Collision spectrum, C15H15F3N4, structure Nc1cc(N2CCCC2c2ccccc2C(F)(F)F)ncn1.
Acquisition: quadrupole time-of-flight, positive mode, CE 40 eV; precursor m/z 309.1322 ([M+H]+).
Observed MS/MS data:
Abundant (over 30%): 123.0676	124.0750	199.0737	309.1331
Less abundant (5 to 30%): 95.0488	159.0421	159.0611	179.0677
